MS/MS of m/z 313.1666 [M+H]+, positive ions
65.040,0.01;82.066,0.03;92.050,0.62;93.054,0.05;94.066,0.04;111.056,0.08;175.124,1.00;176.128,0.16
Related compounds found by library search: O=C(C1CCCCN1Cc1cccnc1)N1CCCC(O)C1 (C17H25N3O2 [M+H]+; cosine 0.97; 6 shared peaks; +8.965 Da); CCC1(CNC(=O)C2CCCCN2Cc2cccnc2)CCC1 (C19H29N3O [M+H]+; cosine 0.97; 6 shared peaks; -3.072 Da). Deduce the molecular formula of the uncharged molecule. C17H20N4O2. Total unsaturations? 10. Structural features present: amide; tertiary amine; pyridine; piperidine. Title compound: N-(3-hydroxypyridin-2-yl)-1-[(pyridin-3-yl)methyl]piperidine-2-carboxamide. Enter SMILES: O=C(Nc1ncccc1O)C1CCCCN1Cc1cccnc1. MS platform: Bruker timsTOF Pro 2. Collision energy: 40 eV. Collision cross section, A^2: 175.0.
